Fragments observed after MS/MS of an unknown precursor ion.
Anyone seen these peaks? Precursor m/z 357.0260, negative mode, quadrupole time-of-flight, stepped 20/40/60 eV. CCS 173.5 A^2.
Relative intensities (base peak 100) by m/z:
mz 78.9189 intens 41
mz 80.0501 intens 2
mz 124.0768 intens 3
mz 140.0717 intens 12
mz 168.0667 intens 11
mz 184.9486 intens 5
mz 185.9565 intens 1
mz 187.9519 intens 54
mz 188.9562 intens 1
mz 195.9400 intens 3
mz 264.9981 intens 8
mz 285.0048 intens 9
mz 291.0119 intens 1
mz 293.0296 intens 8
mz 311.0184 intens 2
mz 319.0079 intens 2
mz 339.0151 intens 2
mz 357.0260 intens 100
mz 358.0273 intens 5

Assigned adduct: [M-H]-. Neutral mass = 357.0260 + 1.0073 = 358.0333 Da.
The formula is C14H16BrFN2O3 (+1.2 ppm, RDBE 7).
Major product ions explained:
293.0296 C13H14BrN2O-, loss of CHFO2
285.0048 C11H11BrFN2O-, loss of C3H4O2
264.9981 C11H10BrN2O-, loss of C3H5FO2
187.9519 C6H4BrFN-, loss of C8H11NO3
168.0667 C8H10NO3-, loss of C6H5BrFN
140.0717 C7H10NO2-, loss of C7H5BrFNO
78.9189 Br-, loss of C14H15FN2O3; bromide
Which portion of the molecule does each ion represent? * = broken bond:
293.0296 *c1cc(Br)ccc1NC(=O)CN1CCCC1(*)C
285.0048 *CCCN(*)CC(=O)Nc1ccc(Br)cc1F
187.9519 *Nc1ccc(Br)cc1F
168.0667 *C(=O)CN1CCCC1(C)C(=O)O
This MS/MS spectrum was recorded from CC1(C(=O)O)CCCN1CC(=O)Nc1ccc(Br)cc1F, which has the formula C14H16BrFN2O3.
